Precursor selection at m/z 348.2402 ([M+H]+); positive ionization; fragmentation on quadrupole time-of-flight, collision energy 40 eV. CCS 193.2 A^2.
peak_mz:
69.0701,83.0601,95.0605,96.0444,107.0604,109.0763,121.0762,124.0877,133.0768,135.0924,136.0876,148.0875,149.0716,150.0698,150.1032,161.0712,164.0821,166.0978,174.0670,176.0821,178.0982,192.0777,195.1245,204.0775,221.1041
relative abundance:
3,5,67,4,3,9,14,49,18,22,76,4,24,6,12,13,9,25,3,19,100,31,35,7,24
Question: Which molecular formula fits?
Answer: C18H29N5O2
Question: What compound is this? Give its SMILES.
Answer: Cn1cc(C2CN(C(=O)NC3CCCC(C)(C)C3)CC2C(N)=O)cn1
